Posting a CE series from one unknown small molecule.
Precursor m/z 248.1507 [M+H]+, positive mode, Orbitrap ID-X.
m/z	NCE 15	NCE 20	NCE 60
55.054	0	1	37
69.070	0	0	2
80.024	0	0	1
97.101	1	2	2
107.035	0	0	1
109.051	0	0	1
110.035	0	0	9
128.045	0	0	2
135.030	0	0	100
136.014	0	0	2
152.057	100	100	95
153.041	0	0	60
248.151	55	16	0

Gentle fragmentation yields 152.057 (C5H6N5O+) as the main ion, while stronger fragmentation makes 135.030 (C5H3N4O+) the main ion.
{"formula": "C12H17N5O", "smiles": "Nc1nc(OCC2CCCCC2)c2[nH]cnc2n1"}
